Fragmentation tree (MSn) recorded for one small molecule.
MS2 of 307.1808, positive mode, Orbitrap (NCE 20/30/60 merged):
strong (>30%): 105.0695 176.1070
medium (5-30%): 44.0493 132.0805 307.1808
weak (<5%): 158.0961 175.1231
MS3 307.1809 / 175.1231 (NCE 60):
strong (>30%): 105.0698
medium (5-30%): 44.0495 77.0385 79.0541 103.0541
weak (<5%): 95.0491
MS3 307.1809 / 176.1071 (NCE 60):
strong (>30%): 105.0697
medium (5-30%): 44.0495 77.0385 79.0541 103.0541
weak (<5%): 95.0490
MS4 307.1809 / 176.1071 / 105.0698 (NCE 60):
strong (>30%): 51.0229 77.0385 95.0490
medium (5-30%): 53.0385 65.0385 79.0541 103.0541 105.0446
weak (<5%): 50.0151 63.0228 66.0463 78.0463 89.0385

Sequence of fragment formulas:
C20H23N2O+, minus C9H8O gives C11H15N2+
C20H23N2O+, minus C9H9N gives C11H14NO+, minus C3H5NO gives C8H9+
{"adduct": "[M+H]+", "formula": "C20H22N2O", "smiles": "Cc1cccc(CC(=O)NCCn2c(C)cc3ccccc32)c1"}
